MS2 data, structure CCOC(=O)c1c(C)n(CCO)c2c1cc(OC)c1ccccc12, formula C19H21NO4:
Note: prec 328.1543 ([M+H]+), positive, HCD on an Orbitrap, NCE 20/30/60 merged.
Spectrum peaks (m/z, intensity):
mz = [282.1126,328.1529,255.1254,240.1018,224.1069,209.0834,222.0549,196.0754]
intensity = [1000,324,264,206,151,107,92,86]
ann = ["C17H16NO3+","C19H22NO4+","C16H17NO2+","C15H14NO2+","C15H14NO+","C14H11NO+","C14H8NO2+",""]
